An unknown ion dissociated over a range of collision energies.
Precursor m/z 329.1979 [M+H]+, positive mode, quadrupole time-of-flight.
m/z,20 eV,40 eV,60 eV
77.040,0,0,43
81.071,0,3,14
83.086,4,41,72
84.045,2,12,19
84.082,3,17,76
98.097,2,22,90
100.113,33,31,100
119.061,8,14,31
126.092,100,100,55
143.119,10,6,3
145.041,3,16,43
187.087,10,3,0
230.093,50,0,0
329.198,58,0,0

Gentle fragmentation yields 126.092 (C7H12NO+) as the main ion, while stronger fragmentation makes 100.113 (C6H14N+) the main ion.
Q: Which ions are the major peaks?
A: 230.093 C12H12N3O2+, 145.041 C8H5N2O+, 126.092 C7H12NO+, 119.061 C7H7N2+, 100.113 C6H14N+, 98.097 C6H12N+, 84.082 C5H10N+, 84.045 C4H6NO+
Q: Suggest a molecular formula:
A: C18H24N4O2
Q: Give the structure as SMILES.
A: CC1CCCN(C(=O)NCC(C)c2nc(-c3ccccc3)no2)C1
